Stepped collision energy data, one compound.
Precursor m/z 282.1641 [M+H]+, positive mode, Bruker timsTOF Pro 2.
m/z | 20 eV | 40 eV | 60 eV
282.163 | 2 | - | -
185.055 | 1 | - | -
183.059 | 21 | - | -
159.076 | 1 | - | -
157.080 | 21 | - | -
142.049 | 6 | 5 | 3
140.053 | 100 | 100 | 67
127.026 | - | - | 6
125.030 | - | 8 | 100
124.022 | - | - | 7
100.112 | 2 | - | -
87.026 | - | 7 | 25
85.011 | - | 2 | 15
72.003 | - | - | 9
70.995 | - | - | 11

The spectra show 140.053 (C7H10NS+) as the strongest signal at low energy, with 125.030 (C6H7NS+) taking its place at high energy.
State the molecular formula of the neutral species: C14H23N3OS. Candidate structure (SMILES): CCc1cnc(C(C)NC(=O)NCC2(CC)CC2)s1.
